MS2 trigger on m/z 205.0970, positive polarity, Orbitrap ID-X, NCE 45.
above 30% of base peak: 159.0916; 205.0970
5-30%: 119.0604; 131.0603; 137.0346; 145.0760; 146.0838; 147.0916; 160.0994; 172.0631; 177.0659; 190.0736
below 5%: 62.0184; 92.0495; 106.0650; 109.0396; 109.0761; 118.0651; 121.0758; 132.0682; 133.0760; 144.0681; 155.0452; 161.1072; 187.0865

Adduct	[M+H]+
Candidate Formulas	C11H12N2O2 (-0.8 ppm), C6H13ClN6 (+3.4 ppm)
Formula	C11H12N2O2
Fragments	160.0994 C10H12N2+, 159.0916 C10H11N2+, 146.0838 C9H10N2+, 145.0760 C9H9N2+, 131.0603 C8H7N2+
Neutral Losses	CH2O2 (formic acid (or H2O + CO)) to 159.0916, C2H4O2 (acetic acid) to 145.0760
Smiles	CCc1nc2ccccc2n1CC(=O)O
